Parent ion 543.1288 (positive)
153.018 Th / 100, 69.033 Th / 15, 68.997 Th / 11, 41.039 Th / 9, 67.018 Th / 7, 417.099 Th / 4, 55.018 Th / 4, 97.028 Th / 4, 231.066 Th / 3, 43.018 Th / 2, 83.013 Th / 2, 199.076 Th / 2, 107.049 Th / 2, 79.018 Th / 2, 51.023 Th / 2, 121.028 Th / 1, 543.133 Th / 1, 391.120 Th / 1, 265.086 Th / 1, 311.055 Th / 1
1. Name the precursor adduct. [M+H]+
2. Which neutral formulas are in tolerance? C18H29Cl2FN8O2S2 (-0.1 ppm), C30H22O10 (+0.4 ppm), C35H18N4OS (+2.6 ppm), C24H29ClF5O2PS (-3.6 ppm), C32H16F2N4O3 (+4.6 ppm); 338 CHNOPSFCl formulas within 5 ppm
3. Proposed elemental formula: C30H22O10
4. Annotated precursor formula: C30H23O10+
5. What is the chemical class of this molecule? Biflavonoids and polyflavonoids
6. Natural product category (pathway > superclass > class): Shikimates and Phenylpropanoids / Flavonoids / Flavanones
7. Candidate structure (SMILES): c1c(O)cc(O)c2c1OC(c1ccc(O)cc1)C(C1C(=O)c3c(O)cc(O)cc3OC1c1ccc(O)cc1)C2=O
8. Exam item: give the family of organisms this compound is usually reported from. Thymelaeaceae
9. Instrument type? Orbitrap ID-X, MSn scans merged into one pseudo-MS2
10. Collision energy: merged NCE 15/20/40/60
